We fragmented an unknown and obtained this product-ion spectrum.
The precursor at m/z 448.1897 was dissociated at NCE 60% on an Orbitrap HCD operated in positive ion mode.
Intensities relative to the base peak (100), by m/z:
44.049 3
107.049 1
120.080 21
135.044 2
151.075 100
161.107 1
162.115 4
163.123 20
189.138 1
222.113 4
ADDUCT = [M+H]+
NEUTRAL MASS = 447.1828
FORMULA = C22H29N3O5S
SMILES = COc1ccc(CC(=O)NCCS(=O)(=O)N2CCN(c3ccccc3)CC2)cc1OC
